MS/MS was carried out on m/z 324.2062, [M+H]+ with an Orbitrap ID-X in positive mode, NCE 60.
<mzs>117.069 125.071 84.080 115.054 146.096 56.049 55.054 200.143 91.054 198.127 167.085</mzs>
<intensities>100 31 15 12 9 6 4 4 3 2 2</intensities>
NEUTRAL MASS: 323.1998
FRAGMENTS: 125.071 C6H9N2O+; 117.069 C9H9+; 84.080 C5H10N+
DIAGNOSTIC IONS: 91.054 = benzyl/tropylium, 84.080 = tetrahydropyridinium (piperidine type)
FORMULA: C20H25N3O
GROUPS: tertiary amine, benzene ring, piperidine, pyrimidine
SMILES: CCc1cnc(OC2CCN(C3Cc4ccccc4C3)CC2)nc1
